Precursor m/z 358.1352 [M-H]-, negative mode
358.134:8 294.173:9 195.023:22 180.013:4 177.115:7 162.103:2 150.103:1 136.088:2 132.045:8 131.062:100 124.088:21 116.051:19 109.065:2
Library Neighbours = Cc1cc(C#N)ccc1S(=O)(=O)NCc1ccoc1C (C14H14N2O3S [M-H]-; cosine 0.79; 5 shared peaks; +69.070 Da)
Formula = C17H21N5O2S
Fragments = 195.023 C8H7N2O2S-, 131.062 C8H7N2-, 124.088 C6H10N3-
Smiles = Cc1cccc(S(=O)(=O)NC2CCc3nnc(C(C)C)n3C2)c1C#N
Instrument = Bruker timsTOF Pro 2
Collision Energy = 40 eV
Ccs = 186.7
